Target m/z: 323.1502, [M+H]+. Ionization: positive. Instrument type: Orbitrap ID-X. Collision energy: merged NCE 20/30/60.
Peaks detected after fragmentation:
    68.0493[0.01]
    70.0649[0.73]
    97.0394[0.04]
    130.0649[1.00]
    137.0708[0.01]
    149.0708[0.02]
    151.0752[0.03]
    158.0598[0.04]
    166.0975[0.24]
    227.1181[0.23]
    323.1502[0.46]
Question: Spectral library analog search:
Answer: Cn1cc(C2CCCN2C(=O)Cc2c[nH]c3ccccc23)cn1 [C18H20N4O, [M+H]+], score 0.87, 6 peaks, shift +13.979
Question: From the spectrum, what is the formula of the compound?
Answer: C18H18N4O2
Question: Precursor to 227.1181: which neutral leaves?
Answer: C4H4N2O
Question: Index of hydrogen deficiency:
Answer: 12
Question: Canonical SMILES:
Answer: O=C(Cc1c[nH]c2ccccc12)N1CCC(Oc2cnccn2)C1
